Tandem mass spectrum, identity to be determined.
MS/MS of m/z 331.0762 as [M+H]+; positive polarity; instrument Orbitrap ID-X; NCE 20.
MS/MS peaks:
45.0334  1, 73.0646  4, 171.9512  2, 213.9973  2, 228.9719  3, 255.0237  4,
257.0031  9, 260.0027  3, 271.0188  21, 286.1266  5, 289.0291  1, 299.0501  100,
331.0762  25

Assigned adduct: [M+H]+. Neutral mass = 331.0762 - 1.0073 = 330.0689 Da.
The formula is C12H19BrN4O2 (-0.6 ppm, RDBE 5).
Breaking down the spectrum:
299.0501 C11H16BrN4O+, loss of methanol (CH4O)
271.0188 C9H12BrN4O+, loss of C3H8O
260.0027 C8H11BrN3O2+, loss of C4H9N
257.0031 C8H10BrN4O+, loss of C4H10O
255.0237 C9H12BrN4+, loss of C3H8O2
73.0646 C4H9O+, loss of C8H11BrN4O
Annotation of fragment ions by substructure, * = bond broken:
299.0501 *CCCNC(=O)c1nc(NC(C)C)ncc1Br
271.0188 *CNC(=O)c1nc(NC(C)C)ncc1Br
260.0027 *OCCCNC(=O)c1nc(*)ncc1Br
257.0031 *NC(=O)c1nc(NC(C)C)ncc1Br
This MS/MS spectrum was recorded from COCCCNC(=O)c1nc(NC(C)C)ncc1Br, which has the formula C12H19BrN4O2.
